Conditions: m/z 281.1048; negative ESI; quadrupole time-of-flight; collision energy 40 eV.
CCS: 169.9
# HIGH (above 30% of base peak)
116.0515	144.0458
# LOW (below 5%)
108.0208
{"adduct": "[M-H]-", "neutral_mass": "282.1117", "candidate_formulas": "C8H14N10S (-1.0 ppm), C15H14N4O2 (+1.4 ppm), C12H20F2O3S (+6.9 ppm); 26 CHNOPSFCl formulas within 10 ppm", "formula": "C15H14N4O2", "rdbe": "11", "smiles": "CCn1cc(NC(=O)c2cc(O)nc3ccccc23)cn1"}
